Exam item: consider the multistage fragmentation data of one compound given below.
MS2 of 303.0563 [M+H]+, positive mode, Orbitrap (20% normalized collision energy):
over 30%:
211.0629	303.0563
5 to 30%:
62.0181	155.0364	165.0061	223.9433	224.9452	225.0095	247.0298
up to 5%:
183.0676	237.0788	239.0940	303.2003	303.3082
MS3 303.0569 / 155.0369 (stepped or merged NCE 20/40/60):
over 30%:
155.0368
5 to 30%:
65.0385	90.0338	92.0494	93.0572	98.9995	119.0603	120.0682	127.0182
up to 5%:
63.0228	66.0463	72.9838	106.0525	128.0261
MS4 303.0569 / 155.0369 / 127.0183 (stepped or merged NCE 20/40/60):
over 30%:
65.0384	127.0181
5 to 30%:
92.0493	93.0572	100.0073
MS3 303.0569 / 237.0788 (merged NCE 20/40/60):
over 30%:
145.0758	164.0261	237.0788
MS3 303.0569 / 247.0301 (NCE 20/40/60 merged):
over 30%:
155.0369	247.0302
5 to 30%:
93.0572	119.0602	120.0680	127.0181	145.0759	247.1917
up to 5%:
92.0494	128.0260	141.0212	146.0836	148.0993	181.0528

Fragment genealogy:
C12H16ClN2O3S+, minus C5H8O3S gives C7H8ClN2+, minus CH2N gives C6H6ClN+
C12H16ClN2O3S+, minus H2O2S gives C12H14ClN2O+
C12H16ClN2O3S+, minus C3H4O gives C9H12ClN2O2S+
formula: C12H15ClN2O3S
smiles: CCC(=O)Nc1ccc(Cl)c(N2CCCS2(=O)=O)c1
